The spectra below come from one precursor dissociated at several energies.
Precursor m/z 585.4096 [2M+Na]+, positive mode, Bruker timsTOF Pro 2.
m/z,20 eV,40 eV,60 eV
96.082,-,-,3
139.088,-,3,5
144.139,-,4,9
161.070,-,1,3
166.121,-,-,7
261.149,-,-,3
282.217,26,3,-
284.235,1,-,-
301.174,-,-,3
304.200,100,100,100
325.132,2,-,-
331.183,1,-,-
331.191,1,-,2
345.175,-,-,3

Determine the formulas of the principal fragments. 304.200 C15H27N3NaO2+. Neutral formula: C15H27N3O2. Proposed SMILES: COCCC1CCN(C(=O)NC2CC3(C2)CC3N)CC1.
